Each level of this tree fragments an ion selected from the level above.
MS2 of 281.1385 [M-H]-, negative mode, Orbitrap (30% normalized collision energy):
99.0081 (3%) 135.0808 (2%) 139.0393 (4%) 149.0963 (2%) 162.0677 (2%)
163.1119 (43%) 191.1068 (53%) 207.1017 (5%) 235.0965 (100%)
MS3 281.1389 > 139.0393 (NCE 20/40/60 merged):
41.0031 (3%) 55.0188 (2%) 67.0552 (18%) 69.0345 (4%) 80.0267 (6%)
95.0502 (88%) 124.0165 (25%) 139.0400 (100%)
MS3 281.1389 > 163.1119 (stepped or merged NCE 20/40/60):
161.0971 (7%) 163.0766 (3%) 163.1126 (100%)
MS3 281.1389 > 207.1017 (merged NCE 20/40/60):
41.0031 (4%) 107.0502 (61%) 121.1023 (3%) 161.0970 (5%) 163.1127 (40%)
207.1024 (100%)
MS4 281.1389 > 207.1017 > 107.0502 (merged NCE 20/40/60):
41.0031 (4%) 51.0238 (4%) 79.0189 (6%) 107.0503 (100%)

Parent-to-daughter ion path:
C15H21O5- -(C8H14O2)-> C7H7O3-
C15H21O5- -(C4H6O4)-> C11H15O-
C15H21O5- -(C3H6O2)-> C12H15O3- -(C5H8O2)-> C7H7O-
Question: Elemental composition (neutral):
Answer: C15H22O5
Question: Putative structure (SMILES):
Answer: C1(C(=O)O)C(CC)CC2C(=O)CCC2C1C(=O)OCC
